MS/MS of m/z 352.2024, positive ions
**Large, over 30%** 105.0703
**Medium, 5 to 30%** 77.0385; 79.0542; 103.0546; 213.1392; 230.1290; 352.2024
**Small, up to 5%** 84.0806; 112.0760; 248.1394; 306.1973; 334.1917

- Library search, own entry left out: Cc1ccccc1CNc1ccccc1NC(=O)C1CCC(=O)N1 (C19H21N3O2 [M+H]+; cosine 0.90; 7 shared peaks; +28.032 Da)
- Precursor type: [M+H]+
- Candidate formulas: C21H25N3O2 (+1.3 ppm), C18H29ClF3N (+3.0 ppm), C13H30ClN7S (-5.9 ppm), C16H31FNO4P (-6.7 ppm), C10H25N9O5 (-7.8 ppm); 32 CHNOPSFCl formulas within 10 ppm
- what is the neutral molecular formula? C21H25N3O2
- Major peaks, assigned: 334.1917 C21H24N3O+; 230.1290 C13H16N3O+; 213.1392 C14H17N2+; 105.0703 C8H9+; 103.0546 C8H7+; 79.0542 C6H7+; 77.0385 C6H5+
- Functional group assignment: amide; lactam; benzene ring; pyridine
- Structure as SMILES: Cc1ccccc1CN(Cc1ccccn1)C(=O)C1CCCCC(=O)N1
- Instrument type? Bruker timsTOF Pro 2
- CE: 20/40/60 eV combined
- Collision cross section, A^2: 185.7
